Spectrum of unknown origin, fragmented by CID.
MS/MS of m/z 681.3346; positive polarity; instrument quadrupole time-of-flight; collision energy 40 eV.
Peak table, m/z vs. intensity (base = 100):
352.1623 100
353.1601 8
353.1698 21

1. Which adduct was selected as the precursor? [2M+Na]+
2. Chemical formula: C18H23N3O3
3. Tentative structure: CN(CCN1CCOCC1)C(=O)Cc1coc(-c2ccccc2)n1
